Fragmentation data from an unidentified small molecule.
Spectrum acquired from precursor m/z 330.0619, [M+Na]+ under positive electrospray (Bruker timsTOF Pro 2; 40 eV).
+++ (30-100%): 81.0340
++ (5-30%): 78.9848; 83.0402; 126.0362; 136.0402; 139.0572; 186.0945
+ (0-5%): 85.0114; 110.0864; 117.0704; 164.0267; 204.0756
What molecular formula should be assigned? C14H14ClN3O3
SMILES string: NC(=O)NC(=O)CN(Cc1ccco1)c1ccc(Cl)cc1
